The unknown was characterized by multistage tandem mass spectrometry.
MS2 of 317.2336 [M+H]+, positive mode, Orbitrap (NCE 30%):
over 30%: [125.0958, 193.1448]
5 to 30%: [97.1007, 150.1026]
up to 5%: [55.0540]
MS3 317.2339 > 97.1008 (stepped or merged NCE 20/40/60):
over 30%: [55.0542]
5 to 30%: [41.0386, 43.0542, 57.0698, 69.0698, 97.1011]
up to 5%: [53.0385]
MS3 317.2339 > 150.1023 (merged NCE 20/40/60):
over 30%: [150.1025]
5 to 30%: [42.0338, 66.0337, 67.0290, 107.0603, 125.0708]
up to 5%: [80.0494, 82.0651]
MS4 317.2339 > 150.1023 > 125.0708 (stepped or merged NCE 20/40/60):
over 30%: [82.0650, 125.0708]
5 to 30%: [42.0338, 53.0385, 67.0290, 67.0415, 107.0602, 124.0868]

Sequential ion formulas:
C18H29N4O+ -(C11H16N4O)-> C7H13+
C18H29N4O+ -(C10H17NO)-> C8H12N3+
1. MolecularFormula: C18H28N4O
2. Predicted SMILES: Cc1cc(C)nc(N2CCN(C(=O)C3C(C)(C)C3(C)C)CC2)n1
